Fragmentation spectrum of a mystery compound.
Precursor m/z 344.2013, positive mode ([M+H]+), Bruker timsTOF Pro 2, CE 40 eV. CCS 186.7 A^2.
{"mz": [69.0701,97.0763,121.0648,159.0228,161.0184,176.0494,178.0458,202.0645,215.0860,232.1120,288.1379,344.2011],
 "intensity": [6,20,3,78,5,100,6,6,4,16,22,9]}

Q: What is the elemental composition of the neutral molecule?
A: C16H29N3O3S
Q: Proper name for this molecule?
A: N-(2,6-dimethyloxan-4-yl)-3,5-dimethyl-1-(2-methylpropyl)-1H-pyrazole-4-sulfonamide
Q: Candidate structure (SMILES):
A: Cc1nn(CC(C)C)c(C)c1S(=O)(=O)NC1CC(C)OC(C)C1
